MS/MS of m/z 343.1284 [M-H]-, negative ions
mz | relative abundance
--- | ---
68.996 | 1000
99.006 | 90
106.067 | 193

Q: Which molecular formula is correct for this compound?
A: C16H19F3N2O3
Q: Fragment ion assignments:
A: 106.067 C7H8N-, 99.006 C2H2F3O-, 68.996 CF3-
Q: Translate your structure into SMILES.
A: O=C1CCCC(C(=O)Nc2ccc(COCC(F)(F)F)cc2)N1C
Q: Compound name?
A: 1-methyl-6-oxo-N-{4-[(2,2,2-trifluoroethoxy)methyl]phenyl}piperidine-2-carboxamide
Q: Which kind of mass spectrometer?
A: Bruker timsTOF Pro 2
Q: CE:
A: 60 eV
Q: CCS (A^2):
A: 184.7
